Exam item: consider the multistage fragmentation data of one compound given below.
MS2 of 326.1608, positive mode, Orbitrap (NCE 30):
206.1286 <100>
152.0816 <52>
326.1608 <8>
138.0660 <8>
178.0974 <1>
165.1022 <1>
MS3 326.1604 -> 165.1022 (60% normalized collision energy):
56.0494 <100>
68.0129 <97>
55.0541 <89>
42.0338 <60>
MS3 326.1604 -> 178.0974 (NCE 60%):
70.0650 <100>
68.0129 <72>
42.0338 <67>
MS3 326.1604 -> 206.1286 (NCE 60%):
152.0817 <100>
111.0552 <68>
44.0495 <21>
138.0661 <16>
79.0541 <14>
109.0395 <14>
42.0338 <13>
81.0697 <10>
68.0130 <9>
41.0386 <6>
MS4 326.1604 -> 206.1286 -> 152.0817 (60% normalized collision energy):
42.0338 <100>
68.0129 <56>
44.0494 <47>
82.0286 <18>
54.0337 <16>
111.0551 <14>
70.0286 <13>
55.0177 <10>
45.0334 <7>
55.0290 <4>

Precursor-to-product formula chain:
C17H20N5O2+ -(C8H7N3O)-> C9H13N2O+
C17H20N5O2+ -(C8H8N2O)-> C9H12N3O+
C17H20N5O2+ -(C6H4N2O)-> C11H16N3O+ -(C4H6)-> C7H10N3O+
Adduct	[M+H]+
Formula	C17H19N5O2
Smiles	COc1cc(N2CCCC(COc3cc(C#N)ccn3)C2)ncn1
